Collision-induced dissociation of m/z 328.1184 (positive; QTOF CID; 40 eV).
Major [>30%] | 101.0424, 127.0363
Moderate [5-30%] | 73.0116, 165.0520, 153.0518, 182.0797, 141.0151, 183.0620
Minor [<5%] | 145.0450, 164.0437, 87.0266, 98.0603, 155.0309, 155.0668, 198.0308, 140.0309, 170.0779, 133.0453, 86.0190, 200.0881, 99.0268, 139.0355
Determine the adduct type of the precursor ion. [M+H]+
Assigned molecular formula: C16H19F2NO2S
Structure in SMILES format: CSC1(C(=O)NC2CCOC2c2ccc(F)c(F)c2)CCC1
Structure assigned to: rac-N-[(2R,3S)-2-(3,4-difluorophenyl)oxolan-3-yl]-1-(methylsulfanyl)cyclobutane-1-carboxamide
